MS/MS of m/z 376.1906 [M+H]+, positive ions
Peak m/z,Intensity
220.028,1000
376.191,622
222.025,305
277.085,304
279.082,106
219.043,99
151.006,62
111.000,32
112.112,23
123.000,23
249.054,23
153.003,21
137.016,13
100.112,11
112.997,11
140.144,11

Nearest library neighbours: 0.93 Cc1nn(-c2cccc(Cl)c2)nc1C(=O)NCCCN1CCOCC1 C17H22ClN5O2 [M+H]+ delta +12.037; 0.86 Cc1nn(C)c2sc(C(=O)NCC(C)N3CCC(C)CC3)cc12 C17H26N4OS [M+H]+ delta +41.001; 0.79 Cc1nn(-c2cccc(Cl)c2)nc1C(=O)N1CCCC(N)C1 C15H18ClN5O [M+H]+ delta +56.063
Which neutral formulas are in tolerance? C19H26ClN5O (+2.0 ppm), C19H28F3NOS (-2.8 ppm), C12H28F2N5O4P (-3.7 ppm), C11H27ClFN7O4 (+9.6 ppm); 66 CHNOPSFCl formulas within 10 ppm
What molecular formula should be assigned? C19H26ClN5O
Give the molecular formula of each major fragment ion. 277.085 C13H14ClN4O+; 220.028 C10H7ClN3O+; 219.043 C10H8ClN4+; 111.000 C6H4Cl+
Precursor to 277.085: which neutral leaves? C6H13N
Compound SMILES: Cc1nn(-c2cccc(Cl)c2)nc1C(=O)NCCCN1CCCC(C)C1
What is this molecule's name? 2-(3-chlorophenyl)-5-methyl-N-[3-(3-methylpiperidin-1-yl)propyl]-2H-1,2,3-triazole-4-carboxamide
MS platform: Bruker timsTOF Pro 2
Collision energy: 20/40/60 eV combined
Collision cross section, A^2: 198.0
